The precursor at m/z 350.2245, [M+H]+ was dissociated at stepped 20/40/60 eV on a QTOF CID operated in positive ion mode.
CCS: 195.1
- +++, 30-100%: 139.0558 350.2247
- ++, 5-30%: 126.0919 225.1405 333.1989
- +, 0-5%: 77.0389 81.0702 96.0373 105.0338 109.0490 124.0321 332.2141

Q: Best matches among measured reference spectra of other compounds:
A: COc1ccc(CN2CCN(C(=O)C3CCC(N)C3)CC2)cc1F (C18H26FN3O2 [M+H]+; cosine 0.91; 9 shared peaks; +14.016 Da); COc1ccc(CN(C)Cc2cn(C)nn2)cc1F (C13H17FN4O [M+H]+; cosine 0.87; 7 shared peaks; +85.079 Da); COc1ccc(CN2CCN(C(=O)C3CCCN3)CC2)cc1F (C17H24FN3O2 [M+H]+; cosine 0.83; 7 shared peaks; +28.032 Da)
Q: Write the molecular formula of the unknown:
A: C19H28FN3O2
Q: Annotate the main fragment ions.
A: 333.1989 C19H26FN2O2+; 332.2141 C19H27FN3O+; 225.1405 C12H18FN2O+; 139.0558 C8H8FO+; 126.0919 C7H12NO+
Q: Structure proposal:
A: C1CN(C(=O)C2CCCC(N)C2)CCN1Cc1ccc(OC)c(F)c1
